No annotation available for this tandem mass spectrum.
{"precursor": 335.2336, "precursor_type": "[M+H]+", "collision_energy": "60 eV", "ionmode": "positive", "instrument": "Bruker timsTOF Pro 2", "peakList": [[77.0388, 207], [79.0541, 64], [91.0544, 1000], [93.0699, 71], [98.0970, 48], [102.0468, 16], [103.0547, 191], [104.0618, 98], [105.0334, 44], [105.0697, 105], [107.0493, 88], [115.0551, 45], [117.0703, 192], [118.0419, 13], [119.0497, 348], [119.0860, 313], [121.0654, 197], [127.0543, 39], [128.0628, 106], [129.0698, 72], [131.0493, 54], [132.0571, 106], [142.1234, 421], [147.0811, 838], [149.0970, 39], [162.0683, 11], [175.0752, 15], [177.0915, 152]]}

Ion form [M+H]+; neutral M computed as 335.2336 - 1.0073 = 334.2263.
10 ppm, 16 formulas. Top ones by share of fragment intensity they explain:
C19H30N2O3 +2.0 ppm, 99%
C13H31N6O2P +5.1 ppm, 20%
C17H27FN6 -5.4 ppm, 84%
C14H28F2N6O -8.8 ppm, 25%
C24H30O -10.0 ppm, 87%
Alternative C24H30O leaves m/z 142.1234 unexplained; C19H30N2O3 annotates it as C8H16NO+.
Top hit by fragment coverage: C19H30N2O3 [+2.0 ppm, RDBE 6]
Annotated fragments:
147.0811 C10H11O+, loss of C9H20N2O2
142.1234 C8H16NO+, loss of C11H15NO2
119.0860 C9H11+, loss of C10H20N2O3
119.0497 C8H7O+, loss of C11H24N2O2
91.0544 C7H7+, loss of C12H24N2O3; benzyl/tropylium
Fragment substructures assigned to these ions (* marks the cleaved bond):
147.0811 *Cc1cc2c(cc1*)CC(C)O2
142.1234 *CC1CCN(CCO)CC1
So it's COc1cc2c(cc1CNCC1CCN(CCO)CC1)OC(C)C2, which fits C19H30N2O3.
